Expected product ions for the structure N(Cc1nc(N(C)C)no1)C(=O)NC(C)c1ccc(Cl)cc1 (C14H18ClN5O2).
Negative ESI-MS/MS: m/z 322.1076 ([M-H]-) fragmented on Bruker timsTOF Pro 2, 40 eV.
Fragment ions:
{(71.025,407) (97.005,252) (111.001,767) (141.077,125) (144.043,52) (164.999,999) (175.063,44) (180.021,166) (184.057,22) (190.086,93)}
CCS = 179.9
